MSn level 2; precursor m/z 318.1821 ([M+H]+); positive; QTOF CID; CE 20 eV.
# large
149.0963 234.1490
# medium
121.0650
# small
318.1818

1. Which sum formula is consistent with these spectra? C17H23N3O3
2. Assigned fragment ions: 234.1490 C14H20NO2+; 149.0963 C10H13O+; 121.0650 C8H9O+
3. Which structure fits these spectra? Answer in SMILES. COc1ccc(C(C)CN2CCOCC2c2nc(C)no2)cc1
